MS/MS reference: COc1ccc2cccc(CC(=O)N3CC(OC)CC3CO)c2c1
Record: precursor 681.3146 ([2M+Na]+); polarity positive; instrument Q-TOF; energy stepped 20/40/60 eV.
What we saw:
# 质荷比  相对强度 (%)
352.1525  100
681.3129  13
Collision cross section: 239.9
